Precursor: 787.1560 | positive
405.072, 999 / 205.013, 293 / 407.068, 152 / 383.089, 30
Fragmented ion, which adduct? [2M+Na]+
Which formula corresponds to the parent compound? C17H19FN2O3S2
Instrument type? Bruker timsTOF Pro 2
Energy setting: 60 eV
Collision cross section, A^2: 261.7
